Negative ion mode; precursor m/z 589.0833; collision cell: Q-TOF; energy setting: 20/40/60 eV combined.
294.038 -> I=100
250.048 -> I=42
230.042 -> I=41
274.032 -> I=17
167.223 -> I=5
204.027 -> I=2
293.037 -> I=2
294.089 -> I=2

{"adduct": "[2M-H]-", "formula": "C14H8F3NO3", "precursor_ion": "C28H15F6N2O6-", "fragments": "294.038 C14H7F3NO3-, 274.032 C14H6F2NO3-, 230.042 C13H6F2NO-", "rdbe": "10", "smiles": "O=C(O)c1cccc(C(=O)Nc2cc(F)c(F)cc2F)c1"}
